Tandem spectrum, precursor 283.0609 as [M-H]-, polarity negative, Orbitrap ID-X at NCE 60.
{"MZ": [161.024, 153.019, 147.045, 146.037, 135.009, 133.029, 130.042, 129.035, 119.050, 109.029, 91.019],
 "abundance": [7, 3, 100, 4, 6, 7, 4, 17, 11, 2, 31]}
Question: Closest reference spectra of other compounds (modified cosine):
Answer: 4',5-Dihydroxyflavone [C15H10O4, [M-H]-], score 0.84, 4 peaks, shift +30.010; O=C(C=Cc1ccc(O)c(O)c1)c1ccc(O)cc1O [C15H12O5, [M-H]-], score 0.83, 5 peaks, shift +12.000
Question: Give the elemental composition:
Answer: C16H12O5
Question: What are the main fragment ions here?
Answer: 161.024 C9H5O3-; 147.045 C9H7O2-; 146.037 C9H6O2-; 135.009 C7H3O3-; 133.029 C8H5O2-; 129.035 C9H5O-; 119.050 C8H7O-; 91.019 C6H3O-
Question: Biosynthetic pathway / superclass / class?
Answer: Shikimates and Phenylpropanoids; Flavonoids
Question: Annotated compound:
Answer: Sappanone a
Question: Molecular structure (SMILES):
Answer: c1cc(C=C2COc3cc(O)ccc3C2=O)cc(O)c1O
Question: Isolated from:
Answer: Biancaea sappan, Biancaea decapetala
